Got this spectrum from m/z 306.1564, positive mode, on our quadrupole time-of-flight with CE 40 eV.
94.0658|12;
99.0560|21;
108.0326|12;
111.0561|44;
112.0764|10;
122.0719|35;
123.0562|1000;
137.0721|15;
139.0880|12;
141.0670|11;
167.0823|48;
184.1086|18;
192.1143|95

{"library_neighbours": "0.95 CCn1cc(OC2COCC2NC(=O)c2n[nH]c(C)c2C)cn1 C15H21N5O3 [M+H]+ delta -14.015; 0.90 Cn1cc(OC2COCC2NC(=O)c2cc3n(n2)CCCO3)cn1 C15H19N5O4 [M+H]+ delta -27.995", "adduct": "[M+H]+", "neutral_mass": "305.1488", "formula": "C14H19N5O3", "rdbe": "8", "smiles": "CCc1cc(C(=O)NC2COCC2Oc2cnn(C)c2)[nH]n1"}
